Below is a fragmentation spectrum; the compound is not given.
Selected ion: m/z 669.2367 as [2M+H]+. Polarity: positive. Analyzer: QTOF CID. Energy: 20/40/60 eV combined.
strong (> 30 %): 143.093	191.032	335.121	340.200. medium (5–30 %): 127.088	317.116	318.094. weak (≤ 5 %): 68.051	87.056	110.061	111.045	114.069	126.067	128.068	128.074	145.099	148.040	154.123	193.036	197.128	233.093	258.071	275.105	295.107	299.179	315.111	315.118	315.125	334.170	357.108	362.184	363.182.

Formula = C14H17F3N2O4
Smiles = CCc1occ(C(F)(F)F)c1C(=O)N1CC(O)C(CC(N)=O)C1
Name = rac-2-[(3R,4S)-1-[2-ethyl-4-(trifluoromethyl)furan-3-carbonyl]-4-hydroxypyrrolidin-3-yl]acetamide
